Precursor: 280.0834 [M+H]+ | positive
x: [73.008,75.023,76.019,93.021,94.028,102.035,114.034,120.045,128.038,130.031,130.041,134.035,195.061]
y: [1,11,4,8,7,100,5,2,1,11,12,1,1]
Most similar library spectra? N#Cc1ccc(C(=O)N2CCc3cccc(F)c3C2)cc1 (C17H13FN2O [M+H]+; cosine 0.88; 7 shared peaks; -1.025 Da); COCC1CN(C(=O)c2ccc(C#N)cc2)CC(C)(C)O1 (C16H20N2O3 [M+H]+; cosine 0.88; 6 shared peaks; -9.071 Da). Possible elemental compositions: C14H9N5O2 (+1.8 ppm), C14H17NOS2 (+3.5 ppm), C11H13ClF3N3 (+4.0 ppm), C13H14ClN3O2 (-4.8 ppm), C9H15FN3O4P (-8.2 ppm); 29 CHNOPSFCl formulas within 10 ppm. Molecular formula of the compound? C14H9N5O2. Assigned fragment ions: 130.031 C8H4NO+, 114.034 C8H4N+, 102.035 C7H4N+, 93.021 C3HN4+, 75.023 C6H3+. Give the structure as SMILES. N#Cc1ccc(C(=O)Nc2nnc(-c3ccoc3)[nH]2)cc1. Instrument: Bruker timsTOF Pro 2. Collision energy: 60 eV. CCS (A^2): 169.3.
